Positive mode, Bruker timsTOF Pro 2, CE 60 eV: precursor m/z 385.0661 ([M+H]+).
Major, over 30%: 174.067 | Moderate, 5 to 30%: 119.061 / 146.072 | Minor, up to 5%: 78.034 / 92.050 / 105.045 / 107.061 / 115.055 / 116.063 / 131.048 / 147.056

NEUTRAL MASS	384.0586
FRAGMENTS	174.067 C9H8N3O+; 146.072 C8H8N3+
FORMULA	C18H17BrN4O
SMILES	Cc1cc(C)n2ncc(C(=O)NC3CC3c3ccc(Br)cc3)c2n1
